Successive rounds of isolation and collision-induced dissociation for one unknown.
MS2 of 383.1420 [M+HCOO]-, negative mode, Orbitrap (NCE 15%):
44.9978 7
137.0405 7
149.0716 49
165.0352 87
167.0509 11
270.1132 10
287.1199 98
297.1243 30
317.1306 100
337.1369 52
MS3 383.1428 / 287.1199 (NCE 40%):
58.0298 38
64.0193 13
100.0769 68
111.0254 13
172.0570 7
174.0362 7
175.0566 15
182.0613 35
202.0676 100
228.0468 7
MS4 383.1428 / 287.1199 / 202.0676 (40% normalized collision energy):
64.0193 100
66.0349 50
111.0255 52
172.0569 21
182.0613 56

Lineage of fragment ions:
C18H21F2N2O5-, minus C2H5FO3 gives C16H16FN2O2-, minus C4H7NO gives C12H9FNO-
FORMULA	C17H20F2N2O3
SMILES	C(=O)(NC1(c2c(F)cccc2F)COC1)C1CCC(=O)N1C(C)C
NAME	(2S)-N-[3-(2,6-difluorophenyl)oxetan-3-yl]-5-oxo-1-(propan-2-yl)pyrrolidine-2-carboxamide
